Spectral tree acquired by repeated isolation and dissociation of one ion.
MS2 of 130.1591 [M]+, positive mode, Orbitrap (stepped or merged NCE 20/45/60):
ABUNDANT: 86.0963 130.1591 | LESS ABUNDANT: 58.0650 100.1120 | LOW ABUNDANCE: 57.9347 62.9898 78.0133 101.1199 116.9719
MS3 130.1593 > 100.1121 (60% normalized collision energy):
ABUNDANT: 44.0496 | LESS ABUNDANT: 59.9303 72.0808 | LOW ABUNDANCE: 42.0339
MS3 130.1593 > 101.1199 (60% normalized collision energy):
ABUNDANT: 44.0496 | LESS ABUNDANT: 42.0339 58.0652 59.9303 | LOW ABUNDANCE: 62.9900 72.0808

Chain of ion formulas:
C8H20N+ -(C2H6)-> C6H14N+
C8H20N+ -(C2H5)-> C6H15N+
1. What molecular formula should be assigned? C8H20N+
2. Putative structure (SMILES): CC[N+](CC)(CC)CC
3. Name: Tetraethylammonium
